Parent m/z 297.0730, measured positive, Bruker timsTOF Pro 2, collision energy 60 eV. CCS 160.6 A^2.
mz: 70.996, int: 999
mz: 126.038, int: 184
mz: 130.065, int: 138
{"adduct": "[M+H]+", "neutral_mass": "296.0653", "formula": "C13H16N2O2S2", "precursor_ion": "C13H17N2O2S2+", "fragments": "126.038 C6H8NS+", "smiles": "CCc1nc(CNc2ccccc2S(C)(=O)=O)cs1"}
